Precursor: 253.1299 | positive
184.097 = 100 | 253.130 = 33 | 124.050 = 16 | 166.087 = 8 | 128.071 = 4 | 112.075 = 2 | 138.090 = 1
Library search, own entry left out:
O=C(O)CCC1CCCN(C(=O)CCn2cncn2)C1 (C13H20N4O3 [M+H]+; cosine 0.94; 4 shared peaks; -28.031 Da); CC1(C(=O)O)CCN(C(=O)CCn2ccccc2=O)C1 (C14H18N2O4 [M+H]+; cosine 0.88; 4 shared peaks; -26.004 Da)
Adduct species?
[M+H]+
Formula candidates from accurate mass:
C11H16N4O3 (+1.5 ppm), C9H18F2N4S (+2.4 ppm), C11H24O2S2 (+3.4 ppm), C10H20O7 (+6.8 ppm); 11 CHNOPSFCl formulas within 10 ppm
Which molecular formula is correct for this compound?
C11H16N4O3
Which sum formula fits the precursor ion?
C11H17N4O3+
Fragment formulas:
184.097 C9H14NO3+, 166.087 C9H12NO2+, 128.071 C6H10NO2+, 124.050 C5H6N3O+
2D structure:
C1(C(=O)O)CCCN(C(=O)CCn2cncn2)C1
Which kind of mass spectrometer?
Bruker timsTOF Pro 2
Energy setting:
20 eV
Collision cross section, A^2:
153.9
